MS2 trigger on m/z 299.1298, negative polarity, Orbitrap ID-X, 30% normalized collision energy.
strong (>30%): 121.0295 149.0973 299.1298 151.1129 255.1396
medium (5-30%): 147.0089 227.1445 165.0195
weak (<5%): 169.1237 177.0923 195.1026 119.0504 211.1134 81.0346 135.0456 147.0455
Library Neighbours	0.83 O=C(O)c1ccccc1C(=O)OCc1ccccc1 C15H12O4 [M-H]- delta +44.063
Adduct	[M-H]-
Neutral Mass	300.1362
Candidate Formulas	C12H26Cl2N2O2 (-0.2 ppm), C9H22FN4O4P (+2.7 ppm), C18H20O4 (+3.1 ppm), C16H22F2OS (+3.8 ppm); 17 CHNOPSFCl formulas within 5 ppm
Formula	C18H20O4
Precursor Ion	C18H19O4-
Neutral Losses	CO2 (carbon dioxide) to 255.1396
Smiles	O=C(O)c1ccccc1C(=O)OC1CC2CC1C1CCCC21
